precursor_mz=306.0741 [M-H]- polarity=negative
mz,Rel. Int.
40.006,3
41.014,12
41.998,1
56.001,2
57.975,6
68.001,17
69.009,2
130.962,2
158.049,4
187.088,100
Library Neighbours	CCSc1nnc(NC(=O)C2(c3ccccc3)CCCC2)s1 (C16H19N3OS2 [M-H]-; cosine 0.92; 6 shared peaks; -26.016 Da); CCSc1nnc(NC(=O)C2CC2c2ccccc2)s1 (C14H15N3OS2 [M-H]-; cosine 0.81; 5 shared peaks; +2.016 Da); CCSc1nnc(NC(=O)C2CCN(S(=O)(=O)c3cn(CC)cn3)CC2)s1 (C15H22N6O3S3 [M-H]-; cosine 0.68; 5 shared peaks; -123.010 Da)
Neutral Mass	307.0813
Formula	C14H17N3OS2
Smiles	CCSc1nnc(NC(=O)C(CC)c2ccccc2)s1
Name	N-[5-(ethylsulfanyl)-1,3,4-thiadiazol-2-yl]-2-phenylbutanamide
Instrument	Orbitrap ID-X
Collision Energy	60% (normalized)
